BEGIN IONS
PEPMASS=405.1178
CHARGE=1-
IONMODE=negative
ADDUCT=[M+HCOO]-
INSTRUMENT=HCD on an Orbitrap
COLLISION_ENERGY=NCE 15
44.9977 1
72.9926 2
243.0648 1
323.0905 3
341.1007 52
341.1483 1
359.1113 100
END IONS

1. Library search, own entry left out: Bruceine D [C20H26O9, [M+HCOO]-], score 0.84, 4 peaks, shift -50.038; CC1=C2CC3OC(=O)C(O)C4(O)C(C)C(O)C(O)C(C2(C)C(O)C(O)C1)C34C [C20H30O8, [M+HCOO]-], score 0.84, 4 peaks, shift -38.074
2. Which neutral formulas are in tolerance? C16H12N10O (+0.1 ppm), C17H22F2O4S (-3.0 ppm), C19H20O7 (-3.6 ppm), C15H16F4N4O2 (-3.7 ppm), C11H12F4N10 (+3.7 ppm); 50 CHNOPSFCl formulas within 5 ppm
3. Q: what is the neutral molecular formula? C19H20O7
4. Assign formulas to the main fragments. 359.1113 C19H19O7-, 341.1007 C19H17O6-, 323.0905 C19H15O5-
5. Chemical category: Benzenoids / Tetralins
6. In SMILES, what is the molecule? C123OC1(C(=O)c1cccc(O)c1C2O)C1C(=O)CC(C)CC1(O)CC3O
